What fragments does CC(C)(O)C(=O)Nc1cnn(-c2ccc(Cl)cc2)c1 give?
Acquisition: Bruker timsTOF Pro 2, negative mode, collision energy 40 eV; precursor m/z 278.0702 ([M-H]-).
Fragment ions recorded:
102.035 Th, 3; 110.999 Th, 4 "C6H4Cl-"; 129.045 Th, 91; 138.011 Th, 3; 151.005 Th, 2;
164.015 Th, 6; 165.022 Th, 100; 175.006 Th, 13 "C9H4ClN2-"; 192.034 Th, 5 "C9H7ClN3-"; 193.016 Th, 2
CCS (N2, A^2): 167.2
